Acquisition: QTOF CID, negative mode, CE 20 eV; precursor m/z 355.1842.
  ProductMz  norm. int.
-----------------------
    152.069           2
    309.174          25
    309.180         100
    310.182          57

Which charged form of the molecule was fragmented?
[M+HCOO]-
Determine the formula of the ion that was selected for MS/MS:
C18H25F2N2O3-
Which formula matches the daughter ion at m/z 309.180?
C17H23F2N2O-
Formula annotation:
C17H24F2N2O
What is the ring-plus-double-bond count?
6
What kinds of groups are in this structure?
amide; primary amine; benzene ring; aryl fluoride
Proposed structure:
c1(F)ccc(C(C)NC(=O)C(N)CC2CCCCC2)cc1F
